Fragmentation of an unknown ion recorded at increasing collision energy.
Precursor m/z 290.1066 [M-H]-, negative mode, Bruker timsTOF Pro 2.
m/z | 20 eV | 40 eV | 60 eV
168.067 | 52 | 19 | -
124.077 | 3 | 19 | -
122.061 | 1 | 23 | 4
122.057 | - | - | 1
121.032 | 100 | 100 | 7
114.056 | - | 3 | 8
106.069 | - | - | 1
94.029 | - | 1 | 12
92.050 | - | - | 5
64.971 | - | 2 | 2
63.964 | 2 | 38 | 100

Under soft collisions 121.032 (C4H9O2S-) leads; under hard collisions 63.964 (O2S-) leads.
Fragments	168.067 C8H10NO3-, 124.077 C7H10NO-, 122.061 C7H8NO-, 121.032 C4H9O2S-, 94.029 C5H4NO-, 63.964 O2S-
Formula	C12H21NO5S
Smiles	CC(C)CS(=O)(=O)CCC(=O)N1CCCC1C(=O)O
